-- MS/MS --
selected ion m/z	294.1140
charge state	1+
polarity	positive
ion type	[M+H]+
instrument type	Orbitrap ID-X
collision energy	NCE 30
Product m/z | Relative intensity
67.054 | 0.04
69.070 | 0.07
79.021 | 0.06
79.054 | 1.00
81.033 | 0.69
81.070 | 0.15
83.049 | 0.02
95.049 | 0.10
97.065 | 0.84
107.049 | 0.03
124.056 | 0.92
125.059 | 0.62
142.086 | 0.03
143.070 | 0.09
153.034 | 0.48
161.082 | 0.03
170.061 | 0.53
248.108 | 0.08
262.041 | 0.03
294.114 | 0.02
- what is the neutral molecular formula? C15H16FNO4
- Which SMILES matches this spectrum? C(=O)(NC(C(=O)O)c1ccccc1F)C1CC2CCC1O2
